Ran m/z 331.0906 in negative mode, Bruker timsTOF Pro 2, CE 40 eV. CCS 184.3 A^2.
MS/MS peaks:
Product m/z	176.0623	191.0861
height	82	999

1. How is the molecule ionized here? [M-H]-
2. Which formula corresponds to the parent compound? C12H20N4O3S2
3. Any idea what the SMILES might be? CS(=O)(=O)NC1CCCCC1NC(=O)NCc1nccs1
